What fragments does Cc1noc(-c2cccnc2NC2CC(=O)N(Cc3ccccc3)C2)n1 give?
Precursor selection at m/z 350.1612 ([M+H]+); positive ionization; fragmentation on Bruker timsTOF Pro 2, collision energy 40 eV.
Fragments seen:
strong (>30%): 91.0548 [C7H7+] 174.0922 [C11H12NO+] 177.0778 [C8H9N4O+]
medium (5-30%): 94.0529 [C5H6N2+] 96.0450 [C5H6NO+]
weak (<5%): 120.0562 [C6H6N3+] 136.0515 201.0786 [C10H9N4O+]
Ion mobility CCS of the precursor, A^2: 184.2
